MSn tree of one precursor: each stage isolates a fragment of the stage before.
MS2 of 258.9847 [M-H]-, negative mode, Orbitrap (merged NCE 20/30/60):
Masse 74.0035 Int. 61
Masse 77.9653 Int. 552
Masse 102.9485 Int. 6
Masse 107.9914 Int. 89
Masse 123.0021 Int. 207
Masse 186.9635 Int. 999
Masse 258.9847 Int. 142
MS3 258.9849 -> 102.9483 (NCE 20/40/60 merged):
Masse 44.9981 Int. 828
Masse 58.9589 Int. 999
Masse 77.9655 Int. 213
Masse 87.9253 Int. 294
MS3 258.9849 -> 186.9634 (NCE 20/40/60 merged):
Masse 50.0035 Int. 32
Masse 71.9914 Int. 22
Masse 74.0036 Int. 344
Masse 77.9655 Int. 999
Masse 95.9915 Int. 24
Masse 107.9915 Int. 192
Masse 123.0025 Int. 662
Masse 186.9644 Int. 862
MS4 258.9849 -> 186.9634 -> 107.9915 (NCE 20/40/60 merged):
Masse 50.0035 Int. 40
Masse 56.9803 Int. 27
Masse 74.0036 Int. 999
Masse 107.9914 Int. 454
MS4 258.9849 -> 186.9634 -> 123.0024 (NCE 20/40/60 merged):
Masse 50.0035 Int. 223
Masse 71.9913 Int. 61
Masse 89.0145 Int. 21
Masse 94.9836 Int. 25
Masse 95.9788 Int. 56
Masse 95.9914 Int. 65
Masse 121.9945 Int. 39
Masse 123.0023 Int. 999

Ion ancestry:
C8H7N2O4S2- -(C3H4O2)-> C5H3N2O2S2- -(HNO2S)-> C5H2NS-
1. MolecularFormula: C8H8N2O4S2
2. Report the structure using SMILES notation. N#Cc1sccc1S(=O)(=O)NCCC(=O)O
